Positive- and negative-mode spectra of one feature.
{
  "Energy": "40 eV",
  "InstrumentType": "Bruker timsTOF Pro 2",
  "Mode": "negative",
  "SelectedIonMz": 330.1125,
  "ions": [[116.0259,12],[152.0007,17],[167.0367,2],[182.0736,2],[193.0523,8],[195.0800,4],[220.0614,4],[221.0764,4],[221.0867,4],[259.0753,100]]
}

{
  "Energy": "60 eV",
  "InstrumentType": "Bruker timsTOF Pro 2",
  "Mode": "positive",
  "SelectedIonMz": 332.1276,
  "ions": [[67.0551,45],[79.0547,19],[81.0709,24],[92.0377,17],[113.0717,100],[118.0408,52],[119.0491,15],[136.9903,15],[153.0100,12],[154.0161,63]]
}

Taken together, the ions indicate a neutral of 331.1198 from 330.1125 as [M-H]-, 331.1203 from 332.1276 as [M+H]+.
Which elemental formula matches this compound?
C16H18ClN5O
Top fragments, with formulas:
from the [M+H]+ precursor, 154.0161 C6H5ClN3+, 118.0408 C6H4N3+, 113.0717 C5H9N2O+, 81.0709 C6H9+, 67.0551 C5H7+
Resolved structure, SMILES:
CCc1nnc(CC2CCC(Nc3ncc(C#N)cc3Cl)C2)o1
